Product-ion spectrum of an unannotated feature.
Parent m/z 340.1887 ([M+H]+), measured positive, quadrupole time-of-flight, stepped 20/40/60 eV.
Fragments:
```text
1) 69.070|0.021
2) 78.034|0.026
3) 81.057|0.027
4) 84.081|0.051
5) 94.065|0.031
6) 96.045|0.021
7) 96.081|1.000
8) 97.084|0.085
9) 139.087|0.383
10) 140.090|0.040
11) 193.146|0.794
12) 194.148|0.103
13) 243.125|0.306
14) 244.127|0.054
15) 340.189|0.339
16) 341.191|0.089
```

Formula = C17H21N7O
Smiles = Cc1nc(C)n(CC2CCCN2Cc2nc(-c3ccccn3)no2)n1
